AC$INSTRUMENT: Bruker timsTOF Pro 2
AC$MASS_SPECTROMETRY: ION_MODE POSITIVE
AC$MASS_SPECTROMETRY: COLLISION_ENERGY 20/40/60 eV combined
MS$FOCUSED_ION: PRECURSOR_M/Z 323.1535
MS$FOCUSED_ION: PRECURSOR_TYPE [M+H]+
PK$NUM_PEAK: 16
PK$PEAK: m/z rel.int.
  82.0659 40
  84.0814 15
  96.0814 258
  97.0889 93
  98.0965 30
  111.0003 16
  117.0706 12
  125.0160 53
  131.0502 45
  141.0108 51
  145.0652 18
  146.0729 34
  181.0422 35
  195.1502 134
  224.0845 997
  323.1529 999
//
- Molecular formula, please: C17H23ClN2O2
- Propose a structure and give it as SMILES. O=C(CN1CCC(Oc2ccccc2Cl)CC1)NCC1CC1
